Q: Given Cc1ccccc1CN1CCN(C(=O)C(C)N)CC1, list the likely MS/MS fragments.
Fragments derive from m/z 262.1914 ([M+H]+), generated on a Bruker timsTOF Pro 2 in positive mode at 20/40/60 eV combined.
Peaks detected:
   Product m/z      Intensity
       77.0387             17
       79.0543             15
       87.0917              2
      103.0545              8
      105.0701            100
      148.1125             14
      191.1540             21
      262.1914             17
CCS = 163.6
